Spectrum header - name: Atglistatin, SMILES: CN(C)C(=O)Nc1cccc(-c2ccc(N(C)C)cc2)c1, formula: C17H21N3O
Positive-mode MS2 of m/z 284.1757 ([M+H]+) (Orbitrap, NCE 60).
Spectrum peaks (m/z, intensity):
- +++ (>30%): 224.0945 [C14H12N2O+]
- ++ (5-30%): 223.0868 [C14H11N2O+]
- + (<5%): 72.0440 [C3H6NO+]; 239.1176 [C15H15N2O+]
